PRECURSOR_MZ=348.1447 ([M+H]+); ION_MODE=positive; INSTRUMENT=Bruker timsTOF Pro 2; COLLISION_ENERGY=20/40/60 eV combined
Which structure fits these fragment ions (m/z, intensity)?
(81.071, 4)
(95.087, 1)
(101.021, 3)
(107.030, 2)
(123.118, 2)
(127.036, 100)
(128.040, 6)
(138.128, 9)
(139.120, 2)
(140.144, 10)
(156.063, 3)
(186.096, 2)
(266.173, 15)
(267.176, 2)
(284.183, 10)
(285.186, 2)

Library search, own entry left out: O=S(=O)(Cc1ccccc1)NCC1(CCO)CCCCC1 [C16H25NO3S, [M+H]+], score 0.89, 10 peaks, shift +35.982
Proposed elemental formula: C16H23F2NO3S
Product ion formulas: 140.144 C9H18N+; 138.128 C9H16N+; 127.036 C7H5F2+
What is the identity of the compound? 1-(2,6-difluorophenyl)-N-{[1-(2-hydroxyethyl)cyclohexyl]methyl}methanesulfonamide
Connectivity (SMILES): O=S(=O)(Cc1c(F)cccc1F)NCC1(CCO)CCCCC1
